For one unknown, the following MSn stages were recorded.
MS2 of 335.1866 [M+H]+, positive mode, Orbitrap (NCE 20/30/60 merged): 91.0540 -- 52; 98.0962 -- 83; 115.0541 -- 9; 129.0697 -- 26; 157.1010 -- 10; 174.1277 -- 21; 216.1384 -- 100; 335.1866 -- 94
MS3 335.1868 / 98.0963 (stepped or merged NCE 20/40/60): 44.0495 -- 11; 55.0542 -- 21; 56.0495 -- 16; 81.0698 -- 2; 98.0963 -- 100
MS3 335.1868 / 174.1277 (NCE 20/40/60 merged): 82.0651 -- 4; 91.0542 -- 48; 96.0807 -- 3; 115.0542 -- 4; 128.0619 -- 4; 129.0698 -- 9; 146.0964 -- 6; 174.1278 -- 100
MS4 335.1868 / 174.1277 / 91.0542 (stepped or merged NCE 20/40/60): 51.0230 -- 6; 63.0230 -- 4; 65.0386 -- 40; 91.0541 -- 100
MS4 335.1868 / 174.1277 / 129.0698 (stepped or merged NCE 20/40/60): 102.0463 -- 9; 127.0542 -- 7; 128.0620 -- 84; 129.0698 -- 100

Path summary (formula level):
C20H23N4O+, minus C14H11N3O gives C6H12N+
C20H23N4O+, minus C8H7N3O gives C12H16N+, minus C5H9N gives C7H7+
C20H23N4O+, minus C8H7N3O gives C12H16N+, minus C2H7N gives C10H9+
Formula	C20H22N4O
Smiles	C1(c2ccccc2)CCCCCN1C(=O)Cn1nnc2ccccc21
